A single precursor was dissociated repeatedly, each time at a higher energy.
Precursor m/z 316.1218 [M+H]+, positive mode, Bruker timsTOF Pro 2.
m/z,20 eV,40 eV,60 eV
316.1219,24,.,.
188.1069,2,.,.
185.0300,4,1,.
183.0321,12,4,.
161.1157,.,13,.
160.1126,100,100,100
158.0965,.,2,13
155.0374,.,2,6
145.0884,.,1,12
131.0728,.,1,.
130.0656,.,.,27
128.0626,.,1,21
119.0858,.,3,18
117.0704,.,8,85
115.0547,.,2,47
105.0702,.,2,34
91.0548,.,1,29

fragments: 183.0321 C8H8ClN2O+, 160.1126 C11H14N+, 158.0965 C11H12N+, 145.0884 C10H11N+, 130.0656 C9H8N+, 128.0626 C10H8+, 119.0858 C9H11+, 117.0704 C9H9+
formula: C17H18ClN3O
smiles: CC(C(=O)Nc1ccc(Cl)cn1)N1CCc2ccccc2C1
